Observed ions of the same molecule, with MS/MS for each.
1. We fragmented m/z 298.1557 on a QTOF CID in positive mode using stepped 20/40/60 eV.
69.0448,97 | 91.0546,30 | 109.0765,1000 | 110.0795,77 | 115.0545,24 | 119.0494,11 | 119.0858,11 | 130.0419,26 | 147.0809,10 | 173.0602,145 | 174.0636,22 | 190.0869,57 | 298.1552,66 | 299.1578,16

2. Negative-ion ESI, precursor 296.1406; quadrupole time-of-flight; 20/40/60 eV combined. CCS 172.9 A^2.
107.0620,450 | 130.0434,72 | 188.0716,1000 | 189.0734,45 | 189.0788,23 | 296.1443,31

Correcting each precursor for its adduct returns 297.1484 from 298.1557 as [M+H]+; 297.1479 from 296.1406 as [M-H]-.
Formula	C17H19N3O2
Fragments	from the [M-H]- precursor, 188.0716 C11H10NO2-, 107.0620 C6H7N2-
Smiles	c12ccc(CC)cc1c(C(=O)NC(C)(C)c1ncc[nH]1)co2
